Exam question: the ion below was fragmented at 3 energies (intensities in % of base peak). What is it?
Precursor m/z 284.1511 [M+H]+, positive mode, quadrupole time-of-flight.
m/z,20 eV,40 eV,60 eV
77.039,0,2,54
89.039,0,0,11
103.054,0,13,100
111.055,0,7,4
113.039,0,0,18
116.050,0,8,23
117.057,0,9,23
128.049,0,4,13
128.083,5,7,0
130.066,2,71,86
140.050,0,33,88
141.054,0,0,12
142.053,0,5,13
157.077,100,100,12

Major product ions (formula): 157.077 C10H9N2+; 142.053 C9H6N2+; 140.050 C10H6N+; 128.049 C9H6N+; 77.039 C6H5+. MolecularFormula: C15H17N5O. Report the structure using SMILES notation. c1cccc(-c2n[nH]cc2CNc2nnc(CCC)o2)c1.
